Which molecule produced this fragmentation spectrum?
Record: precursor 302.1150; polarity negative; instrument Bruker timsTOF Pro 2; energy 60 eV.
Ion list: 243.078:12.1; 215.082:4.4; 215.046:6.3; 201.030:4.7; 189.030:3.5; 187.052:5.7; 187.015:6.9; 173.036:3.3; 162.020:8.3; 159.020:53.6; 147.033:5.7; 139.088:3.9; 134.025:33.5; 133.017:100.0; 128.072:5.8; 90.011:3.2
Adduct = [M-H]-
Formula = C15H17N3O4
Smiles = CNC(=O)C1CCCCN1C(=O)c1ccc2oc(=O)[nH]c2c1
